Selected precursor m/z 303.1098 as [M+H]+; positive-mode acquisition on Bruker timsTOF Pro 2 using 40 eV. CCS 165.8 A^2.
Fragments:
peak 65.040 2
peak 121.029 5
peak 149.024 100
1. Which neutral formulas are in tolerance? C14H14N4O4 (+3.4 ppm), C10H19FO9 (+4.0 ppm), C9H20F2N4OS2 (-7.1 ppm); 49 CHNOPSFCl formulas within 10 ppm
2. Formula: C14H14N4O4
3. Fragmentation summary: 149.024 C8H5O3+, 121.029 C7H5O2+
4. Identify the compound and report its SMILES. O=C(c1cccc2c1OCO2)N1CCOCC1c1nc[nH]n1
